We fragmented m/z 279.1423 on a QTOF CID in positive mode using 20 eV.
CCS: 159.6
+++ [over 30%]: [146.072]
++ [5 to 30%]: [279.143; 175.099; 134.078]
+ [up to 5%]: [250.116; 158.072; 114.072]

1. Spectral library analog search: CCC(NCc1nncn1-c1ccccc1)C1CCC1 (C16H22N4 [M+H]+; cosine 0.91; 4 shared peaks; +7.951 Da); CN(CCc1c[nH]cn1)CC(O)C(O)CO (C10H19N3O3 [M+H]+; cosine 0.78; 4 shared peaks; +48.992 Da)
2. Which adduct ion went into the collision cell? [M+H]+
3. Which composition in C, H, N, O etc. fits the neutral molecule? C14H16F2N4
4. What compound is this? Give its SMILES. CC(NCc1nncn1-c1ccccc1)C1CC1(F)F
